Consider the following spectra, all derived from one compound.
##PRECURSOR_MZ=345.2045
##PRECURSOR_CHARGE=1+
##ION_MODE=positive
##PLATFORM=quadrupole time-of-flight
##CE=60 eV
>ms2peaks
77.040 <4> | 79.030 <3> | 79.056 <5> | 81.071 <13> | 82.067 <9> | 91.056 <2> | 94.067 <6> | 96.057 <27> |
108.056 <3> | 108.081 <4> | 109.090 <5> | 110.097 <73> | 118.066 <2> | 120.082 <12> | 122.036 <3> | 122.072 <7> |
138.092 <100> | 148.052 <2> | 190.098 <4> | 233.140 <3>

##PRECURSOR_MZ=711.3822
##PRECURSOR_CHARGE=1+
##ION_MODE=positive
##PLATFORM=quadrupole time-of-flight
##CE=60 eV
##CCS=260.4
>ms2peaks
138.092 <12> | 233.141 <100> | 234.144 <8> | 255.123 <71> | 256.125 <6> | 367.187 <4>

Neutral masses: 344.1972 from 345.2045 as [M+H]+; 344.1965 from 711.3822 as [2M+Na]+.
Formula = C17H24N6O2
Fragments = from the [2M+Na]+ precursor, 255.123 C12H16N4NaO+, 233.141 C12H17N4O+, 138.092 C8H12NO+
Smiles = CCCc1noc(C(C)N2CCC(C(=O)Nc3ncccn3)CC2)n1
